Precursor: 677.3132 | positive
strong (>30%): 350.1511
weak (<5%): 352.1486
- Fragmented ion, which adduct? [2M+Na]+
- Candidate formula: C15H25N3O3S
- Which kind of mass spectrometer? Bruker timsTOF Pro 2
- Which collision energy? 40 eV
- Collision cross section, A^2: 263.8
